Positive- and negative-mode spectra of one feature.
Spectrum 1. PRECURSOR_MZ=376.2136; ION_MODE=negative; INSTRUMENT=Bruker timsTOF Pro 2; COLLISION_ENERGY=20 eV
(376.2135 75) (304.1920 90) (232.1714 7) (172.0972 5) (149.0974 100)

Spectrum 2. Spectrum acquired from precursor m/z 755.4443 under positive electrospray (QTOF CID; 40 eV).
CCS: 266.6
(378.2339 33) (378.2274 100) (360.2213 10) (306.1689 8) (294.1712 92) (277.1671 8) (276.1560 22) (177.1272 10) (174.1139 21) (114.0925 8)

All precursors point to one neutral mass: 377.2209 from 376.2136 as [M-H]-, 377.2185 from 755.4443 as [2M+H]+.
Q: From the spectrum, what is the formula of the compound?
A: C21H31NO5
Q: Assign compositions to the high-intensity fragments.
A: from the [2M+H]+ precursor, 378.2274 C21H32NO5+; 360.2213 C21H30NO4+; 294.1712 C16H24NO4+; 177.1272 C12H17O+; 174.1139 C8H16NO3+
Q: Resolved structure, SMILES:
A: Cc1ccc(C(C)C)c(OC(C)C(=O)N(CCC(=O)O)C2CCOCC2)c1
Q: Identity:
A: 3-{2-[5-methyl-2-(propan-2-yl)phenoxy]-N-(oxan-4-yl)propanamido}propanoic acid
